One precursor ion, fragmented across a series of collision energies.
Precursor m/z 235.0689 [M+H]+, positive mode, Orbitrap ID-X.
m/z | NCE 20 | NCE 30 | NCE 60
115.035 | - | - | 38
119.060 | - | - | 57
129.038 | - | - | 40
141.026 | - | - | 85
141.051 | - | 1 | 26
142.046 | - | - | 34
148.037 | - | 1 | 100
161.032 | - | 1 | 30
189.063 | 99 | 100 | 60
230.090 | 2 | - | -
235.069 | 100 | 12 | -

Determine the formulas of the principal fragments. 189.063 C8H8F3N2+; 161.032 C6H4F3N2+; 142.046 C7H6F2N+; 141.026 C6H3F2N2+; 119.060 C7H7N2+
What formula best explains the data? C9H9F3N2O2
What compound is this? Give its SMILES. O=C(O)Cn1nc(C(F)(F)F)c2c1CCC2
